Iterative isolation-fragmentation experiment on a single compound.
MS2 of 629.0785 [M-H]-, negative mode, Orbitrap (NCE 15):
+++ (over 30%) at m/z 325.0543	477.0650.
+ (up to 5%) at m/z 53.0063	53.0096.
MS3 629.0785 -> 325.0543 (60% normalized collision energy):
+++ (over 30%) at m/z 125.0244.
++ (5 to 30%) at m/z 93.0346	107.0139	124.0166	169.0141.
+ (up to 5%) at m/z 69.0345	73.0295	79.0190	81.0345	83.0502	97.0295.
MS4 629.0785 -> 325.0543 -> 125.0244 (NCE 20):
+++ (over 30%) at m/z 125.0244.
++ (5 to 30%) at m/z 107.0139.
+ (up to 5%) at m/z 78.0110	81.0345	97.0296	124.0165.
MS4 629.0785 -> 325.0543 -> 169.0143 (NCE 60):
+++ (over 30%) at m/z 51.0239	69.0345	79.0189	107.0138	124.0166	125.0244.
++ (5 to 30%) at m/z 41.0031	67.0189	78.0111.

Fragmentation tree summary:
C28H21O17- -(C14H8O8)-> C14H13O9- -(C8H8O6)-> C6H5O3-
C28H21O17- -(C14H8O8)-> C14H13O9- -(C7H8O4)-> C7H5O5-
formula	C28H22O17
smiles	O=C(O)C1=CC(O)C(O)C(OC(=O)c2cc(O)c(O)c(OC(=O)c3cc(O)c(O)c(OC(=O)c4cc(O)c(O)c(O)c4)c3)c2)C1
